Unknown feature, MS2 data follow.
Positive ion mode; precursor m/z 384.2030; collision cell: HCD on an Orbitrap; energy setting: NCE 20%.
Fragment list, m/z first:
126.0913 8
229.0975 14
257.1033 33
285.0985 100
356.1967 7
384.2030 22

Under [M+H]+, neutral M equals 384.2030 - 1.0073 = 383.1957 Da.
Entry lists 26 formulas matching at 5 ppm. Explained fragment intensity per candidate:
C20H25N5O3 0.0 ppm, 100%
C12H29N7O5S +1.7 ppm, 100%
C15H26ClN9O +2.2 ppm, 100%
Equal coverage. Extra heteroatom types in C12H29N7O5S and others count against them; C20H25N5O3 stands (0.0 ppm, RDBE 11).
Fragment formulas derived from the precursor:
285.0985 C14H13N4O3+, loss of C6H13N
257.1033 C13H13N4O2+, loss of C7H13NO
126.0913 C7H12NO+, loss of C13H14N4O2
Product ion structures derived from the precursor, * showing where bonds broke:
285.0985 *C(=O)C(Cc1cn(-c2cncc(C(=O)O)c2)nn1)C1CC1
257.1033 *C(Cc1cn(-c2cncc(C(=O)O)c2)nn1)C1CC1
126.0913 *C(=O)N1CCCC(C)C1
Here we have 5-{4-[2-cyclopropyl-3-(3-methylpiperidin-1-yl)-3-oxopropyl]-1H-1,2,3-triazol-1-yl}pyridine-3-carboxylic acid, C20H25N5O3, whose SMILES is CC1CCCN(C(=O)C(Cc2cn(-c3cncc(C(=O)O)c3)nn2)C2CC2)C1.
